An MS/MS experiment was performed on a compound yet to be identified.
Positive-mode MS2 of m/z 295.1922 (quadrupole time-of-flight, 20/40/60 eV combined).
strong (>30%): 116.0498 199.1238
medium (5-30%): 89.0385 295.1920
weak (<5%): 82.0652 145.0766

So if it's [M+H]+, the molecule itself is 295.1922 - 1.0073 = 294.1849 Da.
A 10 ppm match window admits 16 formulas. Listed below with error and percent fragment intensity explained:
C18H22N4 +1.6 ppm, 100%
C15H23FN4O -2.3 ppm, 60%
C8H20F2N10 +3.0 ppm, 41%
C10H26N6O2S +3.8 ppm, 41%
C15H26N4S -9.8 ppm, 60%
Chosen: C18H22N4. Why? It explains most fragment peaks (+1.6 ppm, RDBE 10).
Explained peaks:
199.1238 C13H15N2+, loss of C5H8N2
116.0498 C8H6N+, loss of C10H17N3
89.0385 C7H5+, loss of C11H18N4
Bond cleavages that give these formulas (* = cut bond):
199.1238 *CC1CCCN1Cc1cccc(C#N)c1
116.0498 *Cc1cccc(C#N)c1
89.0385 *Cc1cccc(*)c1
Output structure C(#N)c1cccc(CN2CCCC2Cn2nc(C)cc2C)c1, formula C18H22N4.
